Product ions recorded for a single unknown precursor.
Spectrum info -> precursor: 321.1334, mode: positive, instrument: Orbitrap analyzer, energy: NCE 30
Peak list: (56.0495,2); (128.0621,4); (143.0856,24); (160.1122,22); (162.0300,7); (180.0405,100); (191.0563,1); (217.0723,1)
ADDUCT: [M+H-H2O]+
FORMULA: C18H18N4O3
NAME: N-({1-[hydroxy(phenyl)methyl]cyclopropyl}methyl)-7-oxo-4H,7H-pyrazolo[1,5-a]pyrimidine-3-carboxamide
SMILES: O=C(NCC1(C(O)c2ccccc2)CC1)c1c[nH]n2c(=O)ccnc12
